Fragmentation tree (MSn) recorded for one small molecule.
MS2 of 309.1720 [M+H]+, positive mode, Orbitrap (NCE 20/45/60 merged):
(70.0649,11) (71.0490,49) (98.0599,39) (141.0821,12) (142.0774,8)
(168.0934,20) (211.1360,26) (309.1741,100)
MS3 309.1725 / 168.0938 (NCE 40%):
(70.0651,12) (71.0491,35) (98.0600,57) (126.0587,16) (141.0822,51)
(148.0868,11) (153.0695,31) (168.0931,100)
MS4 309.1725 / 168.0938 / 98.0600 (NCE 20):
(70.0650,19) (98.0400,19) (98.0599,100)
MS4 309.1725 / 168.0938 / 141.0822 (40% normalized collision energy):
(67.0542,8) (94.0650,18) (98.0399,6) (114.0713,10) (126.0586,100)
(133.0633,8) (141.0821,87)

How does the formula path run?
C15H22FN4O2+, minus C7H11NO2 gives C8H11FN3+, minus CHN gives C7H10FN2+
Provide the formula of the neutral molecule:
C15H21FN4O2
Canonical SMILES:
CCc1ncnc(N2CCN(C(=O)C3CCCO3)CC2)c1F
